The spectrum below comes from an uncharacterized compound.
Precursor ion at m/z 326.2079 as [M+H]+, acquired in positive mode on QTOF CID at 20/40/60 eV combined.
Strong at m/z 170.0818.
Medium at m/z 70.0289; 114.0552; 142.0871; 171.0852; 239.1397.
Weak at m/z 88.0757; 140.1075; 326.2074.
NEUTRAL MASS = 325.2002
PRECURSOR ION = C16H28N3O4+
FRAGMENTS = 239.1397 C12H19N2O3+, 170.0818 C8H12NO3+, 142.0871 C7H12NO2+, 140.1075 C8H14NO+, 114.0552 C5H8NO2+, 88.0757 C4H10NO+, 70.0289 C3H4NO+
NEUTRAL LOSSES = C4H9NO (morpholine) to 239.1397
FORMULA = C16H27N3O4
RDBE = 5
GROUPS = amide; lactam; morpholine
SMILES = N1(C(=O)CCC(=O)NC2C(=O)NCC2(CC)CC)CCOCC1
